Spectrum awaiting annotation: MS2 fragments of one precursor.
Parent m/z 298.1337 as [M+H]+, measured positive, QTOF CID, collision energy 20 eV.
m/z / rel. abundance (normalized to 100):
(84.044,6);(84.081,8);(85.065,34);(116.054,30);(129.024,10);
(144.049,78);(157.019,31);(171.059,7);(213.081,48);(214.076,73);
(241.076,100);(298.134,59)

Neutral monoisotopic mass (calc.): 297.1259. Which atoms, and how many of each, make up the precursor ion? C12H20N5O2S+. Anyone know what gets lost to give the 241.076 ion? C3H7N. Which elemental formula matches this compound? C12H19N5O2S. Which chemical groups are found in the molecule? amide, thioether. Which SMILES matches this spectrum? C=CCNC(=O)C(C)Sc1nnnn1C1CCOCC1.
